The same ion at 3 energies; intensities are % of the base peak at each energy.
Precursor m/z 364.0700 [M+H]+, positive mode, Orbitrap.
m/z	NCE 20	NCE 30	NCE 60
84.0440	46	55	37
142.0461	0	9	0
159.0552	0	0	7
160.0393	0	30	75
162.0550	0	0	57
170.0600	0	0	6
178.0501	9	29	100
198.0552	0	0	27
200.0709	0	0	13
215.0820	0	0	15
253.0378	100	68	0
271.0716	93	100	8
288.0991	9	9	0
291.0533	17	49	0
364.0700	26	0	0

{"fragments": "291.0533 C14H12ClN2O3+, 271.0716 C14H11N2O4+, 253.0378 C11H10ClN2O3+, 215.0820 C12H11N2O2+, 200.0709 C12H10NO2+, 198.0552 C12H8NO2+, 162.0550 C9H8NO2+, 160.0393 C9H6NO2+", "formula": "C16H14ClN3O5", "name": "TNF-alpha-IN-1", "smiles": "O=C(CCl)NCc1cccc2c1C(=O)N(C1CCC(=O)NC1=O)C2=O"}
